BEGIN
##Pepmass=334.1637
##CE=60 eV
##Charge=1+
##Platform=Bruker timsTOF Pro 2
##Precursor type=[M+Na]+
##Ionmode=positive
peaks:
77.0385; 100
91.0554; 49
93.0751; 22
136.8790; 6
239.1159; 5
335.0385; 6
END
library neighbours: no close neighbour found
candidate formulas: C13H26FNO6 (+0.2 ppm), C17H21N5O (-0.4 ppm), C9H25N7O3S (+1.7 ppm), C11H26ClN5O3 (+6.6 ppm); 20 CHNOPSFCl formulas within 10 ppm
formula: C17H21N5O
smiles: c1(C2(NC(=O)c3ccccc3)CCCC2)nnn(CC(=C)C)n1
